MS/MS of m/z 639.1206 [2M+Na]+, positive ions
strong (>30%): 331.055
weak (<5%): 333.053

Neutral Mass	308.0653
Formula	C14H16N2O2S2
Instrument	Bruker timsTOF Pro 2
Collision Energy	40 eV
Ccs	242.7
